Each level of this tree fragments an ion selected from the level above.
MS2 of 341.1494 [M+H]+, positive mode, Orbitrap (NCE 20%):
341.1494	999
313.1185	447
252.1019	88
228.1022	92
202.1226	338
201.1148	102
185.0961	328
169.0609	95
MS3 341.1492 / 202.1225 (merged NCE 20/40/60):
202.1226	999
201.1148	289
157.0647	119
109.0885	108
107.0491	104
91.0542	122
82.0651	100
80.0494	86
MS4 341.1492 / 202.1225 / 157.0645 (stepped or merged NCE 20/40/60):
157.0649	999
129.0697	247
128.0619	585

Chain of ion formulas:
C19H21N2O4+, minus C6H5NO3 gives C13H16NO+, minus C2H7N gives C11H9O+
1. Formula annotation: C19H20N2O4
2. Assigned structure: CCOc1nc(C(=O)N2CCCC3(C=Cc4ccccc4O3)C2)co1
